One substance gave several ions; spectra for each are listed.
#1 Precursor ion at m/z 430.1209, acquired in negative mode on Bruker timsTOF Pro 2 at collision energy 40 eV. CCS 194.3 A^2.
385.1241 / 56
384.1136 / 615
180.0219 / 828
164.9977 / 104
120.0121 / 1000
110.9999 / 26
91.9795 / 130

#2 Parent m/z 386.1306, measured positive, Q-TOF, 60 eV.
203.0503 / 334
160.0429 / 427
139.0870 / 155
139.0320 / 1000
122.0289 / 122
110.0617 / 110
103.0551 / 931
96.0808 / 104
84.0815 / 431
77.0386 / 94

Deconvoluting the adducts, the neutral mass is 385.1227 from 430.1209 as [M+HCOO]-; 385.1233 from 386.1306 as [M+H]+.
FORMULA	C17H24ClN3O3S
FRAGMENTS	from the [M+HCOO]- precursor, 385.1241 C17H24ClN3O3S-, 384.1136 C17H23ClN3O3S-, 180.0219 C9H7ClNO-, 120.0121 C3H6NO2S-, 91.9795 CH2NO2S-
SMILES	CC(NC(=O)N1CCC(N2CCCS2(=O)=O)CC1)c1ccc(Cl)cc1
